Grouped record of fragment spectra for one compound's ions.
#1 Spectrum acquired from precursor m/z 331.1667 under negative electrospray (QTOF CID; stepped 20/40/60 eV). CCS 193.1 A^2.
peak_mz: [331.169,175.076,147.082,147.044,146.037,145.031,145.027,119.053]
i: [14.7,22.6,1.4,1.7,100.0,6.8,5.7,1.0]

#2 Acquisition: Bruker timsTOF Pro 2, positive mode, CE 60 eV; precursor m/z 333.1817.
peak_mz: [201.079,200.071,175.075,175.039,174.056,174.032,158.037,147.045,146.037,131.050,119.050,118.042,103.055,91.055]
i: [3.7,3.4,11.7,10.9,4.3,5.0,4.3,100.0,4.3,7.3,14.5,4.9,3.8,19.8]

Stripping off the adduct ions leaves 332.1740 from 331.1667 as [M-H]-; 332.1744 from 333.1817 as [M+H]+.
Formula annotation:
C18H24N2O4
Fragment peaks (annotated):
from the [M-H]- precursor, 175.076 C11H11O2-, 146.037 C9H6O2-, 145.031 C9H5O2-
Can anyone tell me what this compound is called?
6-ethoxy-N-[2-(morpholin-4-yl)ethyl]-2H-chromene-3-carboxamide
Which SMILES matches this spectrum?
CCOc1ccc2c(c1)C=C(C(=O)NCCN1CCOCC1)CO2
